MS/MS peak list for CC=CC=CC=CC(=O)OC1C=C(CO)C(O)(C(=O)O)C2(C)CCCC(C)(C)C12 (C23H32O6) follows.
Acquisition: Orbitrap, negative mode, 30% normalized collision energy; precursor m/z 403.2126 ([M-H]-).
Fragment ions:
≤ 5 % at m/z 93.0709 [C7H9-],188.1207 [C13H16O-],247.1334 [C15H19O3-].
5–30 % at m/z 205.1232 [C13H17O2-],207.1388 [C13H19O2-],221.1543 [C14H21O2-],403.2115 [C23H31O6-].
> 30 % at m/z 137.0609 [C8H9O2-],203.1438 [C14H19O-],265.1437 [C15H21O4-].
